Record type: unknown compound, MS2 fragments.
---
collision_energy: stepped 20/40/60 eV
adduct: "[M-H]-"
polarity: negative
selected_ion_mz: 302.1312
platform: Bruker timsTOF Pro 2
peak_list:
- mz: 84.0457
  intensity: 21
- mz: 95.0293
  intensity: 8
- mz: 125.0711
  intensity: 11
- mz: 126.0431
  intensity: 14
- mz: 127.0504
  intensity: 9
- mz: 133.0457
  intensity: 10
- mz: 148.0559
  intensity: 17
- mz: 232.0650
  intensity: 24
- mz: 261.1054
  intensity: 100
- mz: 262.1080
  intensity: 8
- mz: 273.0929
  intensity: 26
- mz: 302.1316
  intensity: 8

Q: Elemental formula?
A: C16H18FN3O2
Q: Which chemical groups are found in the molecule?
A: urea; benzene ring; aryl fluoride
Q: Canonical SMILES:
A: CCc1onc(C)c1NC(=O)NC1CCc2cc(F)ccc21
